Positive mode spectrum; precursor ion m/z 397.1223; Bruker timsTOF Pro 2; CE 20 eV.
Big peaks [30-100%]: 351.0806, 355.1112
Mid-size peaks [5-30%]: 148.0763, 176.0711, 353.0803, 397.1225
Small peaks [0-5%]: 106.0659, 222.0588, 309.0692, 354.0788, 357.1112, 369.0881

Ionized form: [M+H]+
Possible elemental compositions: C14H17F5N6S (-1.3 ppm), C21H20N2O4S (+1.6 ppm), C16H27Cl2N2O3P (+3.5 ppm), C12H23ClF2N2O8 (+9.9 ppm); 183 CHNOPSFCl formulas within 10 ppm
Assigned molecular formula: C21H20N2O4S
Fragment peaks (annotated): 355.1112 C19H19N2O3S+; 351.0806 C19H15N2O3S+; 148.0763 C9H10NO+
NEUTRAL_LOSSES: C2H2O (ketene) to 355.1112; C2H6O (ethanol) to 351.0806
Top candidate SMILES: c1c(NC(=O)Cc2ccc(NC(C)=O)cc2)ccc2sc(C(=O)OCC)cc12
